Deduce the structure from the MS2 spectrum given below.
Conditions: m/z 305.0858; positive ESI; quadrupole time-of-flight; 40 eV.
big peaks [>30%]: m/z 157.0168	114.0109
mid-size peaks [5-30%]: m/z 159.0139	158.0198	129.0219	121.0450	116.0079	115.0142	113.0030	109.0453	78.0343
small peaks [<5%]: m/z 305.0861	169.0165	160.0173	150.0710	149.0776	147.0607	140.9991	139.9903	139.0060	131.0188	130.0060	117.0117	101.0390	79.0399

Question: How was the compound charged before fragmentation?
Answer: [M+H]+
Question: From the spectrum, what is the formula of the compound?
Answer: C16H14ClFN2O
Question: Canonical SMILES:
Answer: O=C(NCC1(c2ccc(F)cc2)CC1)c1ccncc1Cl
Question: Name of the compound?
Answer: 3-chloro-N-{[1-(4-fluorophenyl)cyclopropyl]methyl}pyridine-4-carboxamide
